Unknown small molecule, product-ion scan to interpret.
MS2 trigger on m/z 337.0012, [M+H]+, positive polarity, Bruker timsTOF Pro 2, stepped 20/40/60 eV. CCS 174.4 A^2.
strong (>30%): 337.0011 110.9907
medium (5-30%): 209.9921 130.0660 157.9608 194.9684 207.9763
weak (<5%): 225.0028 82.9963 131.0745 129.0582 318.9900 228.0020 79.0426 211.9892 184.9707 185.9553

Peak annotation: 225.0028 C9H10BrN2+, 209.9921 C9H9BrN+, 207.9763 C9H7BrN+, 194.9684 C8H6BrN+, 157.9608 C5H5BrN+, 130.0660 C9H8N+, 110.9907 C5H3OS+, 82.9963 C4H3S+
Name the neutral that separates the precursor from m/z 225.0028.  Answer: C5H4OS
Elemental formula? C14H13BrN2OS
What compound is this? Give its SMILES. O=C(NC(c1cncc(Br)c1)C1CC1)c1ccsc1
